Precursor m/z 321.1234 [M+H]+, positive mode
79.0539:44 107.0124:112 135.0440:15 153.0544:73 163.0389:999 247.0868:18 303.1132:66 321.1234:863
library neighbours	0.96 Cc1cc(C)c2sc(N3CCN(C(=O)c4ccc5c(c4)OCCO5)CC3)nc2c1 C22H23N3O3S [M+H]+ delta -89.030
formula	C19H16N2O3
fragments	303.1132 C19H15N2O2+; 163.0389 C9H7O3+; 107.0124 C6H3O2+
smiles	N(C(=O)c1ccc2c(c1)OCCO2)c1cccc2ccc(C)nc12
instrument	Orbitrap ID-X
collision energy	merged NCE 15/20/30/60
